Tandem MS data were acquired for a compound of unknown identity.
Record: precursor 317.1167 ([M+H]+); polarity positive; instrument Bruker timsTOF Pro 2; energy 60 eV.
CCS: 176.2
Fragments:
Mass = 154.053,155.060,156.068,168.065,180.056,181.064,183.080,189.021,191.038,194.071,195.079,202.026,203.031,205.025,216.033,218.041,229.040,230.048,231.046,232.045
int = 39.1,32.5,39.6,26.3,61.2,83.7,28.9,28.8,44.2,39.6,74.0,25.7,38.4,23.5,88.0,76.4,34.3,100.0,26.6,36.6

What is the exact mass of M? 316.1091. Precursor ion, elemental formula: C16H18ClN4O+. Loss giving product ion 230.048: C4H9NO. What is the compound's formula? C16H17ClN4O. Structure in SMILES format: CC(C)NC(=O)CN(C)c1c(C#N)cnc2ccc(Cl)cc12.
